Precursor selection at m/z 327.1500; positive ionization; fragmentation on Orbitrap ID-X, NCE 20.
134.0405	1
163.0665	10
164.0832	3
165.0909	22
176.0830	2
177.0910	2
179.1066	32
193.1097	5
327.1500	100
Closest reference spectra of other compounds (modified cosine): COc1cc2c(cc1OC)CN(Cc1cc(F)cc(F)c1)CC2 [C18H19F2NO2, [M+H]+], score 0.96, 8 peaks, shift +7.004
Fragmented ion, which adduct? [M+H]+
What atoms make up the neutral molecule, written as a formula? C19H19FN2O2
Can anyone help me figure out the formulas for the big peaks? 179.1066 C11H15O2+; 165.0909 C10H13O2+; 163.0665 C9H8FN2+
What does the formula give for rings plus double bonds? 11
Structure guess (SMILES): COc1cc2c(cc1OC)CN(Cc1ccc(C#N)cc1F)CC2
Title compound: 4-[(6,7-dimethoxy-1,2,3,4-tetrahydroisoquinolin-2-yl)methyl]-3-fluorobenzonitrile
